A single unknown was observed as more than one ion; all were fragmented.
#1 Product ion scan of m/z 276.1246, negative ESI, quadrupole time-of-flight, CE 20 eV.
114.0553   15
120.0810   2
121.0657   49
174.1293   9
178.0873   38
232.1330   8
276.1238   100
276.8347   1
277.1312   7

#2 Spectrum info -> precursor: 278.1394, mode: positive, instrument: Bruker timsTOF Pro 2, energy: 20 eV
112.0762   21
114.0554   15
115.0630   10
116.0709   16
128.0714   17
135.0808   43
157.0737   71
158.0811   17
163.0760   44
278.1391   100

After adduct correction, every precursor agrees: 277.1319 from 276.1246 as [M-H]-; 277.1321 from 278.1394 as [M+H]+.
What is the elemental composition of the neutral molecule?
C15H19NO4
Major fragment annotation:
from the [M+H]+ precursor, 163.0760 C10H11O2+, 158.0811 C7H12NO3+, 157.0737 C7H11NO3+, 135.0808 C9H11O+, 112.0762 C6H10NO+
Resolved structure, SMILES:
O=C(O)C1CCN(C(=O)COc2c(C)cccc2C)C1
